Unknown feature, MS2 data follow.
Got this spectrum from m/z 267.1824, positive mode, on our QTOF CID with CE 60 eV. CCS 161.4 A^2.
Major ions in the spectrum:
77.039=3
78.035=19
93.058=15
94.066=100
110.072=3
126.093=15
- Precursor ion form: [M+H]+
- Suggest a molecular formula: C13H22N4O2
- Compound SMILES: COCCN1CC(OC)CC1c1nc(C2CC2)n[nH]1
- Identify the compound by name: 3-cyclopropyl-5-[(2S,4R)-4-methoxy-1-(2-methoxyethyl)pyrrolidin-2-yl]-1H-1,2,4-triazole
